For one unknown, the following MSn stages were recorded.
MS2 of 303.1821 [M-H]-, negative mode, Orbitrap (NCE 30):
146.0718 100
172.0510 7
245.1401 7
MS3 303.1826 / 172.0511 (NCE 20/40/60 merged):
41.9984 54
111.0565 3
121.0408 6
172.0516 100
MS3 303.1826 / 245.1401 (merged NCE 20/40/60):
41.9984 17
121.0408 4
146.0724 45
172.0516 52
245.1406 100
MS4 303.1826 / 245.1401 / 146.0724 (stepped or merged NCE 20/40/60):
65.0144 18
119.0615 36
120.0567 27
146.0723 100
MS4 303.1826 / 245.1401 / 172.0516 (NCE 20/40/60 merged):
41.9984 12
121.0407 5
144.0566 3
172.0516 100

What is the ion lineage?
C16H23N4O2-, minus C7H17NO gives C9H6N3O-
C16H23N4O2-, minus C3H6O gives C13H17N4O-, minus C5H9NO gives C8H8N3-
C16H23N4O2-, minus C3H6O gives C13H17N4O-, minus C4H11N gives C9H6N3O-
Formula	C16H24N4O2
Smiles	CCCN(CC(C)(C)O)C(=O)Nc1ccn2cc(C)nc2c1
